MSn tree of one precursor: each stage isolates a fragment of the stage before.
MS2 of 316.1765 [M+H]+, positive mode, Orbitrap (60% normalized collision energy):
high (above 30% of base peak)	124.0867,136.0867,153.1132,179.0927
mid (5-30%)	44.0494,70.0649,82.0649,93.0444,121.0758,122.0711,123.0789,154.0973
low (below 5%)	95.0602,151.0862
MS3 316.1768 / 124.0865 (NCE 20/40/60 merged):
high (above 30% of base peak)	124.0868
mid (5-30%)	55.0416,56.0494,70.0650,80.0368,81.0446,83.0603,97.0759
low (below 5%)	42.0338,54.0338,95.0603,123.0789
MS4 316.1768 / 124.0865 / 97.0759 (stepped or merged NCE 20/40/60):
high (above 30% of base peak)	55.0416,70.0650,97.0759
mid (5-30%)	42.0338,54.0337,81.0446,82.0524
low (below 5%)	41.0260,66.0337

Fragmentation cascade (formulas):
C16H22N5O2+, minus C10H12N2O2 gives C6H10N3+, minus CHN gives C5H9N2+
FORMULA: C16H21N5O2
SMILES: COc1ccc(NC(=O)NCc2nccc(N(C)C)n2)c(C)c1
